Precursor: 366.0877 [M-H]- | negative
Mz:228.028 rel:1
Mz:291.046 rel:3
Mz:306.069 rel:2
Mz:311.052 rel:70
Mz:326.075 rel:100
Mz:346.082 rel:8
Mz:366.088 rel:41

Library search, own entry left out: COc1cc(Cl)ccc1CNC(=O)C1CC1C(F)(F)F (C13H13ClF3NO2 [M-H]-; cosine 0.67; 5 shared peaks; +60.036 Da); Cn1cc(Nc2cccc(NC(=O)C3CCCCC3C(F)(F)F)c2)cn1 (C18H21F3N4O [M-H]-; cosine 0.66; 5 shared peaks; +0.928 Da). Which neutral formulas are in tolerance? C10H13F4N9S (-0.3 ppm), C17H13F4N3O2 (+1.6 ppm), C9H21Cl2F2N7S (+6.9 ppm), C15H21F3NO2PS (-9.0 ppm), C14H24Cl2N3O2P (-9.1 ppm); 119 CHNOPSFCl formulas within 10 ppm. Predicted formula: C17H13F4N3O2. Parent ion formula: C17H12F4N3O2-. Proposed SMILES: COc1ccc(C(NC(=O)c2ccc3nccn3c2)C(F)(F)F)cc1F. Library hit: N-[(1R)-2,2,2-trifluoro-1-(3-fluoro-4-methoxyphenyl)ethyl]imidazo[1,2-a]pyridine-6-carboxamide. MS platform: Bruker timsTOF Pro 2. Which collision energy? 20 eV. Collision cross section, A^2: 182.8.
